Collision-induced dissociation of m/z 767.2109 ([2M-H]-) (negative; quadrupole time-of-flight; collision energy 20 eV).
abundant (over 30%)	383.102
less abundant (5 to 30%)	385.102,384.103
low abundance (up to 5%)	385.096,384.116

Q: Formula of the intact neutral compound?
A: C17H21ClN2O6
Q: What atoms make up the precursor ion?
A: C34H41Cl2N4O12-
